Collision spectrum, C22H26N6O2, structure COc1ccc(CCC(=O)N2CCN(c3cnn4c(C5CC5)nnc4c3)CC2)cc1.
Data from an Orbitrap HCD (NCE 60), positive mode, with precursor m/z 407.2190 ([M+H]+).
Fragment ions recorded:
productMz 70.0648 | intensity 145 | id C4H8N+; productMz 80.0492 | intensity 26 | id C5H6N+; productMz 121.0646 | intensity 1000 | id C8H9O+; productMz 122.0709 | intensity 23; productMz 161.0821 | intensity 21 | id C8H9N4+; productMz 174.0900 | intensity 44 | id C9H10N4+; productMz 175.0980 | intensity 56; productMz 188.0931 | intensity 237 | id C9H10N5+; productMz 200.0930 | intensity 30 | id C10H10N5+; productMz 201.1010 | intensity 39; productMz 202.1088 | intensity 226 | id C10H12N5+; productMz 218.1403 | intensity 221 | id C11H16N5+; productMz 232.1335 | intensity 25 | id C14H18NO2+; productMz 245.1512 | intensity 115 | id C12H17N6+; productMz 407.2201 | intensity 62 | id C22H27N6O2+
